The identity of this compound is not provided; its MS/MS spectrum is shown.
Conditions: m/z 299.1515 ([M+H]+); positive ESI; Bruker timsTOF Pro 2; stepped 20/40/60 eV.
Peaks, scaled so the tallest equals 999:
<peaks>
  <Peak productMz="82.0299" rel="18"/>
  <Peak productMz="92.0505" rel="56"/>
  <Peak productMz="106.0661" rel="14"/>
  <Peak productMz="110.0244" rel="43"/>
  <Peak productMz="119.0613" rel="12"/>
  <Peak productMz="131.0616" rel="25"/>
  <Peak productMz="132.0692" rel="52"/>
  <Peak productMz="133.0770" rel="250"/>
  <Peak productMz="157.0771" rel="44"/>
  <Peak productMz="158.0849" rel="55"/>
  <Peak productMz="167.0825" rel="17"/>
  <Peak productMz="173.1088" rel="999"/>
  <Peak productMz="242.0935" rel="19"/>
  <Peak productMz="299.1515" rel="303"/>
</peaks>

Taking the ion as [M+H]+, the neutral mass is 299.1515 - 1.0073 = 298.1442 Da.
10 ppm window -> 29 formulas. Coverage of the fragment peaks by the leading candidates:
C13H19FN4O3 +0.4 ppm, 95%
C14H23N2O3P -1.4 ppm, 96%
C16H18N4O2 +4.2 ppm, 99%
We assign C16H18N4O2, which fits the MS/MS peaks best (+4.2 ppm; RDBE = 10).
Diagnostic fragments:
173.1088 C11H13N2+, loss of C5H6N2O2
158.0849 C10H10N2+, loss of C6H9N2O2
157.0771 C10H9N2+, loss of C6H10N2O2
133.0770 C8H9N2+, loss of C8H10N2O2
132.0692 C8H8N2+, loss of C8H11N2O2
Substructure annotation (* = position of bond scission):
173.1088 *C(C)(C)c1nc2ccccc2n1C
133.0770 *c1nc2ccccc2n1C
132.0692 *c1nc2ccccc2n1C
Our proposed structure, Cc1cc(C(=O)NC(C)(C)c2nc3ccccc3n2C)on1, matches the formula C16H18N4O2.
